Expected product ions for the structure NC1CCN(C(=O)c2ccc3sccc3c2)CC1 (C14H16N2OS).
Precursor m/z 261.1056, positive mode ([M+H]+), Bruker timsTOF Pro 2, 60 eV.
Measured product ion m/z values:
89.039 (51)
133.011 (100) "C8H5S+"
161.006 (6) "C9H5OS+"
161.018 (2)
Collision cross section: 160.1
